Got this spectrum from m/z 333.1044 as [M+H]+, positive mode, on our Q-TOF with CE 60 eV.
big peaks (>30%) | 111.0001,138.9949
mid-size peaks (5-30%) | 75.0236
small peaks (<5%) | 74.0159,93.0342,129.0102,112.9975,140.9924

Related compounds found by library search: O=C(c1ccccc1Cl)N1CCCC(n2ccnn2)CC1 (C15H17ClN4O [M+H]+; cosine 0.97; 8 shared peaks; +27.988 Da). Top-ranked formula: C14H21ClN2O3S. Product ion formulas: 138.9949 C7H4ClO+; 111.0001 C6H4Cl+; 75.0236 C6H3+. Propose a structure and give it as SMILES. CC(C)N(CCCNC(=O)c1ccccc1Cl)S(C)(=O)=O. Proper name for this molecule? 2-chloro-N-{3-[N-(propan-2-yl)methanesulfonamido]propyl}benzamide.
